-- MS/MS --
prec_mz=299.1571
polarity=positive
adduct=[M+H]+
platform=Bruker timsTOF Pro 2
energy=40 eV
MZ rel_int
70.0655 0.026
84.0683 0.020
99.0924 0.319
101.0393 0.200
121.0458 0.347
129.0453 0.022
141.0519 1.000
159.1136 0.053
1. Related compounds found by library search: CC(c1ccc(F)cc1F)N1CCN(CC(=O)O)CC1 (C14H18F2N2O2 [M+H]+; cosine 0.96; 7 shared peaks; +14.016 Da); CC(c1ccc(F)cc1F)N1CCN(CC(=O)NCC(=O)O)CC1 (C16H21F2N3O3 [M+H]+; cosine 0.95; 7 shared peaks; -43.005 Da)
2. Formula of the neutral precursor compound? C15H20F2N2O2
3. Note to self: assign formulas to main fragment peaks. 159.1136 C7H15N2O2+; 141.0519 C8H7F2+; 99.0924 C5H11N2+
4. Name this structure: 3-{4-[1-(2,4-difluorophenyl)ethyl]piperazin-1-yl}propanoic acid
5. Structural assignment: CC(c1ccc(F)cc1F)N1CCN(CCC(=O)O)CC1
